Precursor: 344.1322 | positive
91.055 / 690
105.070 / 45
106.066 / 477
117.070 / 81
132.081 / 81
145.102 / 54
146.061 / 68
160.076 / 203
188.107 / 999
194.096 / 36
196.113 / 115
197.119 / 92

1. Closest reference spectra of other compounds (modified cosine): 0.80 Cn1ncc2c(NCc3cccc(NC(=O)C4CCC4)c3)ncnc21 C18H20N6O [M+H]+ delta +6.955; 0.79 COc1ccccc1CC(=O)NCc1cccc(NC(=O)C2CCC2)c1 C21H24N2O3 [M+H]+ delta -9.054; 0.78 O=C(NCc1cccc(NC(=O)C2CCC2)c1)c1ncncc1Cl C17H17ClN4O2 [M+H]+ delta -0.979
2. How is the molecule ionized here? [M+H]+
3. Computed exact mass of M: 343.1242
4. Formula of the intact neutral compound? C19H21NO3S
5. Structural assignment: O=C(Nc1cccc(CS(=O)(=O)Cc2ccccc2)c1)C1CCC1
6. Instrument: Bruker timsTOF Pro 2
7. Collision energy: 40 eV
8. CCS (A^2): 182.0
